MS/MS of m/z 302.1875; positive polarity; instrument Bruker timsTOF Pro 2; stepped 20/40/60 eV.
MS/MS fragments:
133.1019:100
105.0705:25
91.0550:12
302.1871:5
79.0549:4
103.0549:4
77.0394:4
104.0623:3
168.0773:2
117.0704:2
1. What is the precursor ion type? [M+H]+
2. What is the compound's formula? C17H23N3O2
3. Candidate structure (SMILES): CCCc1cccc(CN2CCN3C(=O)C(=O)NCC3C2)c1
4. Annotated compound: 8-[(3-propylphenyl)methyl]-octahydro-1H-[1,4]diazino[1,2-a]pyrazine-3,4-dione
